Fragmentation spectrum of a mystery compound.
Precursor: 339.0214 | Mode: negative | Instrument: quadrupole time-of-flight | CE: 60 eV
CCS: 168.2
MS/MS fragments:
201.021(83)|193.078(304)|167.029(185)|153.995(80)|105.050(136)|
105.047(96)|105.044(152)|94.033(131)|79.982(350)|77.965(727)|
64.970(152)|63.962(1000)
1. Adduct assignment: [M-H]-
2. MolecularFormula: C14H13ClN2O4S
3. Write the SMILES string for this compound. CC(NS(=O)(=O)c1cc(C(=O)O)ccc1Cl)c1ccccn1
4. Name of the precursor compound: 4-chloro-3-{[1-(pyridin-2-yl)ethyl]sulfamoyl}benzoic acid
